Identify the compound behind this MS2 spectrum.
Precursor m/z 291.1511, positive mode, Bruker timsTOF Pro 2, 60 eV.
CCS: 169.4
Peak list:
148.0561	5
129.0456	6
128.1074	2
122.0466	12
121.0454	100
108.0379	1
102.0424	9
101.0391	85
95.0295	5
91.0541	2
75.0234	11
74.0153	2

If [M+H]+ is correct, the neutral compound is 291.1511 - 1.0073 = 290.1438 Da.
Candidates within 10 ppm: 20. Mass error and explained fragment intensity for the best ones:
C16H19FN2O2 +2.6 ppm, 100%
C9H16F2N8O +8.0 ppm, 60%
C11H17F3N6 -9.8 ppm, 57%
Fragment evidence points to C16H19FN2O2; deviation +2.6 ppm, 8 rings plus double bonds.
My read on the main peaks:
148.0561 C9H7FN+, loss of C7H13NO2
95.0295 C6H4F+, loss of C10H16N2O2
75.0234 C6H3+, loss of C10H17FN2O2
Assign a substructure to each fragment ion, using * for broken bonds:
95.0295 *c1ccc(F)cc1
75.0234 *c1ccc(*)cc1
Verdict: OCC1CCN(Cc2coc(-c3ccc(F)cc3)n2)CC1 (formula C16H19FN2O2).
